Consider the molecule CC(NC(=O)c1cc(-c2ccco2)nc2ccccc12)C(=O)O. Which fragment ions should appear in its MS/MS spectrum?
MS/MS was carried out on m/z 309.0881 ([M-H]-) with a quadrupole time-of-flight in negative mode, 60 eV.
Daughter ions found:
Peak m/z     Abund
-------------------------
116.0501     13.4
128.0520     6.8
140.0492     9.7
140.0641     7.7
152.0513     5.8
165.0589     37.7
166.0653     100.0
194.0640     54.9
206.0492     8.4
230.0023     2.7
CCS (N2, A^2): 255.4
